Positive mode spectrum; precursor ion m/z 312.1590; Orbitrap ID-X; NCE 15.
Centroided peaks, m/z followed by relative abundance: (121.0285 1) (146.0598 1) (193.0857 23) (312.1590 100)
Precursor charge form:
[M+H]+
Possible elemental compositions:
C19H21NO3 (-1.3 ppm), C10H23FN5O3P (-1.7 ppm), C14H30ClNS2 (+2.9 ppm); 15 CHNOPSFCl formulas within 5 ppm
Formula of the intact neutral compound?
C19H21NO3
Name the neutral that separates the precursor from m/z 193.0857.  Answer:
C8H9N
Assigned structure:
CCOCCOc1ccc(C(=O)N2CCc3ccccc32)cc1
